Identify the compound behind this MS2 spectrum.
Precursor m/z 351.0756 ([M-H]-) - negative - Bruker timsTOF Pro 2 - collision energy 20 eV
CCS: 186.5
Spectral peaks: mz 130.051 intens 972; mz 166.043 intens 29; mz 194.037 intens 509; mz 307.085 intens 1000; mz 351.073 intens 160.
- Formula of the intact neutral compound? C16H17ClN2O5
- Deduced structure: O=C(O)C1COCCN1C(=O)C1CCN(c2ccc(Cl)cc2)C1=O
